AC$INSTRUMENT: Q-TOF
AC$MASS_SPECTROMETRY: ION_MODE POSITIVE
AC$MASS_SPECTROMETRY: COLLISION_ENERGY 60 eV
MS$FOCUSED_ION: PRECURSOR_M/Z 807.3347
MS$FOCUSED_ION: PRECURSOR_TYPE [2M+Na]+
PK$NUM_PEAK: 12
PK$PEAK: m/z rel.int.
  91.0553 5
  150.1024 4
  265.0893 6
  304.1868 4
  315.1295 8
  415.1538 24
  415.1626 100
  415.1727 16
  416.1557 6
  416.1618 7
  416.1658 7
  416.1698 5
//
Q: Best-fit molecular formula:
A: C23H24N2O4
Q: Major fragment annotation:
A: 415.1626 C23H24N2NaO4+; 91.0553 C7H7+
Q: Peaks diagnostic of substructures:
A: 91.0553 = benzyl/tropylium
Q: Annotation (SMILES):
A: O=C(COc1ccc2ccc(=O)oc2c1)N1CCCN(Cc2ccccc2)CC1
